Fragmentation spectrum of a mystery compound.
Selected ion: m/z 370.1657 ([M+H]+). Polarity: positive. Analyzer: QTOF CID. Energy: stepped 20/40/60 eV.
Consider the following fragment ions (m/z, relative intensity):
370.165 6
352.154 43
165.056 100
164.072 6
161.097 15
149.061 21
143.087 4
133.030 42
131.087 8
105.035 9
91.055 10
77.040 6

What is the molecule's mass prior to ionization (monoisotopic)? 369.1576. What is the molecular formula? C21H23NO5. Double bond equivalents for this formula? 11. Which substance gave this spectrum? 2-methoxy-5-{[(4-phenyloxan-4-yl)formamido]methyl}benzoic acid. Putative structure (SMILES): c1(OC)ccc(CNC(=O)C2(c3ccccc3)CCOCC2)cc1C(=O)O.
